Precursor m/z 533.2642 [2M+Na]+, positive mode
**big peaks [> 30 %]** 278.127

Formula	C15H17N3O
Precursor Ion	C30H34N6NaO2+
Fragments	278.127 C15H17N3NaO+
Instrument	Bruker timsTOF Pro 2
Collision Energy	20/40/60 eV combined
Ccs	228.2
